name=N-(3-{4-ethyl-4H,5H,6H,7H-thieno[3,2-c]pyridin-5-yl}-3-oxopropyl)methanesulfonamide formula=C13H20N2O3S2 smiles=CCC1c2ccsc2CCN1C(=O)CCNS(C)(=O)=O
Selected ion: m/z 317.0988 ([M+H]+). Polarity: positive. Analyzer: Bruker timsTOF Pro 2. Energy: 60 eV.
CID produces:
77.0388 -> I=15 / 91.0544 -> I=40 / 97.0108 -> I=100 / 105.0705 -> I=24 / 108.0115 -> I=16 / 109.0116 -> I=14 / 111.0268 -> I=74 / 115.0546 -> I=43 / 117.0704 -> I=82 / 122.0187 -> I=23 / 123.0266 -> I=43 / 134.0191 -> I=18 / 135.0268 -> I=55 / 136.0344 -> I=39 / 149.0423 -> I=19 / 151.0586 -> I=31
CCS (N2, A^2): 170.4
